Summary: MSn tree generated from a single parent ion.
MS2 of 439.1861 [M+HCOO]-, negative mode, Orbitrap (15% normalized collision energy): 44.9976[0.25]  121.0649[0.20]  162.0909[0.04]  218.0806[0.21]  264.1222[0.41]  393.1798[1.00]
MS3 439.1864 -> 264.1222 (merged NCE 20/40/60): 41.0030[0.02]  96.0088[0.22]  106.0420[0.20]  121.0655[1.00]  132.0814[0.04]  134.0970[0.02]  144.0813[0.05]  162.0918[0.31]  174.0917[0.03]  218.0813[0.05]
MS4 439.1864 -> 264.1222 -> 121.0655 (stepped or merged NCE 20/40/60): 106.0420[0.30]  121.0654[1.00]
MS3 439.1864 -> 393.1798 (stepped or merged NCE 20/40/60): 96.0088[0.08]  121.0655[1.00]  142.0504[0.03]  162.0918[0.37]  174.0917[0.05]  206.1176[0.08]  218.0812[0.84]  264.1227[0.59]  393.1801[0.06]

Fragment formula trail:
C24H27N2O6- -(C10H9NO2)-> C14H18NO4- -(C6H9NO3)-> C8H9O-
C24H27N2O6- -(CH2O2)-> C23H25N2O4-
formula: C23H26N2O4
smiles: CCOC(=O)C(Cc1c[nH]c2ccccc12)NC(=O)COc1ccc(CC)cc1
